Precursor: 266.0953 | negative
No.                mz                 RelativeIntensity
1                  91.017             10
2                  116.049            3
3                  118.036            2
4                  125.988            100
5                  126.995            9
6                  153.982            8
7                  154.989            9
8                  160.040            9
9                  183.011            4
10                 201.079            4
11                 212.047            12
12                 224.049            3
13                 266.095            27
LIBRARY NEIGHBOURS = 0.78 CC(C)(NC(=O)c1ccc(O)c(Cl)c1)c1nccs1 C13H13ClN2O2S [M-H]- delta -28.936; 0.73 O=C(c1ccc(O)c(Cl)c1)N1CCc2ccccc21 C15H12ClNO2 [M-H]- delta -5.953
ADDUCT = [M-H]-
CANDIDATE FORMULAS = C14H18ClNO2 (-0.1 ppm), C12H17N3O2S (-5.9 ppm), C20H13N (-8.3 ppm), C12H17ClF3N (+9.0 ppm), C10H14ClN7 (+9.9 ppm); 20 CHNOPSFCl formulas within 10 ppm
FORMULA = C14H18ClNO2
FRAGMENTS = 212.047 C10H11ClNO2-, 125.988 C6H3ClO-, 91.017 C6H3O-
SMILES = CCCN(CC1CC1)C(=O)c1ccc(Cl)cc1O
INSTRUMENT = Bruker timsTOF Pro 2
COLLISION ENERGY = 40 eV
CCS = 161.8
